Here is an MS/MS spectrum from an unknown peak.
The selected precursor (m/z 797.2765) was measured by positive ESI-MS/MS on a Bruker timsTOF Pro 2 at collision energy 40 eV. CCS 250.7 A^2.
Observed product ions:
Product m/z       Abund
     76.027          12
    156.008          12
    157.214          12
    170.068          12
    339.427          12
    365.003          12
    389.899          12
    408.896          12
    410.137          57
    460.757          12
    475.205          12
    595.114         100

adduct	[2M+Na]+
neutral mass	387.1428
precursor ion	C34H46F4N6NaO6S2+
formula	C17H23F2N3O3S
rdbe	7
groups	sulfonamide; urea; benzene ring; piperidine; aryl fluoride
smiles	O=C(NCCc1cc(F)ccc1F)N1CCCC(N2CCCS2(=O)=O)C1
